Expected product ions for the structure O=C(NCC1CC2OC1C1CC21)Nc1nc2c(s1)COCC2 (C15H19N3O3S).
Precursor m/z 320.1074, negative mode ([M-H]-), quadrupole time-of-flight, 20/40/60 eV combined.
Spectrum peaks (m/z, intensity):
(83.991,11) [C3H2NS-]
(125.018,100) [C5H5N2S-]
(150.998,38) [C6H3N2OS-]
(155.029,19) [C6H7N2OS-]
(290.098,57) [C14H16N3O2S-]
(320.108,27) [C15H18N3O3S-]
CCS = 184.3
